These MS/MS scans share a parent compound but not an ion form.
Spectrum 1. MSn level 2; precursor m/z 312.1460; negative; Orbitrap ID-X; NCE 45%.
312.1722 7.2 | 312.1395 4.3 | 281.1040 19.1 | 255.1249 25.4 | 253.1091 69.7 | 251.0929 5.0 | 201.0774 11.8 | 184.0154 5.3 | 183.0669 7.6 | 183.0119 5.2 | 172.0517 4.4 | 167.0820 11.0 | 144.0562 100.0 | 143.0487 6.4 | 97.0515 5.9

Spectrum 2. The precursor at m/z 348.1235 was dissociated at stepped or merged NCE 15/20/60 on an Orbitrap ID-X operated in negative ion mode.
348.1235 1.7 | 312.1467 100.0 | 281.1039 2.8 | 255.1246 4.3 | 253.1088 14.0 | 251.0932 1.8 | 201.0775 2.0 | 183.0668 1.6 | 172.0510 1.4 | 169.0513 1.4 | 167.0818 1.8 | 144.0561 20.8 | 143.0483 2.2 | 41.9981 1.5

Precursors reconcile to 313.1533 from 312.1460 as [M-H]-; 313.1541 from 348.1235 as [M+Cl]-.
Formula: C16H19N5O2
Which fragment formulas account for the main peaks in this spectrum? from the [M-H]- precursor, 281.1040 C15H13N4O2-, 255.1249 C14H15N4O-, 253.1091 C14H13N4O-, 201.0774 C10H9N4O-, 144.0562 C8H6N3-
Any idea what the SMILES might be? CNC(=O)C1CCCCN1C(=O)c1cccc(-c2ncn[nH]2)c1
